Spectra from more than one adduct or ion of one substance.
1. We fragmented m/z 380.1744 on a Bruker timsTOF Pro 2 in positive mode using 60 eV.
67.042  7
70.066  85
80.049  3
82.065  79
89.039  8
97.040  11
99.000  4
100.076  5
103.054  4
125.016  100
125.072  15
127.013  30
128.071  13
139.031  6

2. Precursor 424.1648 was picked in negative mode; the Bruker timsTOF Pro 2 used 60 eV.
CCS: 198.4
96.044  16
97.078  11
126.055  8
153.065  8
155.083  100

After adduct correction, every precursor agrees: 379.1671 from 380.1744 as [M+H]+, 379.1666 from 424.1648 as [M+HCOO]-.
1. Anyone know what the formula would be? C19H26ClN3O3
2. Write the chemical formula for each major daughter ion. from the [M+HCOO]- precursor, 155.083 C7H11N2O2-; 126.055 C6H8NO2-; 97.078 C5H9N2-; 96.044 C5H6NO-
3. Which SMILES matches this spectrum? CC(C)C(CNC(=O)N1CCC2(CC1)NC(=O)CO2)c1ccc(Cl)cc1
